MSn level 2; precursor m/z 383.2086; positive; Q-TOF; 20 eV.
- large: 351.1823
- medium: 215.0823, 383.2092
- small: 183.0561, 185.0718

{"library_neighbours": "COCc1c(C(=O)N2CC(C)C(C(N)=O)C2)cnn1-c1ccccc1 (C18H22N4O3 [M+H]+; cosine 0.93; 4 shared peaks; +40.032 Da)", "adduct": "[M+H]+", "neutral_mass": "382.2005", "candidate_formulas": "C16H29F3N4OS (-0.2 ppm), C21H26N4O3 (+2.2 ppm), C18H28ClFN6 (-9.1 ppm), C21H31FO3S (+9.2 ppm); 62 CHNOPSFCl formulas within 10 ppm", "formula": "C21H26N4O3", "fragments": "351.1823 C20H23N4O2+; 215.0823 C12H11N2O2+; 185.0718 C11H9N2O+", "smiles": "c1ccccc1-n1ncc(C(=O)N2CCC3(CCN(C)C3=O)CC2)c1COC"}
